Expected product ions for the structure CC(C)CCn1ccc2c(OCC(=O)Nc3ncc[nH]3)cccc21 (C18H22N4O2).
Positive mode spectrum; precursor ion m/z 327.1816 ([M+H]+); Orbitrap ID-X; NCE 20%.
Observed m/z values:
327.1813:100[C18H23N4O2+] 84.0555:88[C3H6N3+] 244.1333:19[C15H18NO2+] 309.1714:6[C18H21N4O+] 216.1386:5[C14H18NO+] 188.0705:4[C11H10NO2+] 124.0505:4[C5H6N3O+] 125.0582:3[C5H7N3O+] 203.1305:3[C13H17NO+] 218.1541:2[C14H20NO+]
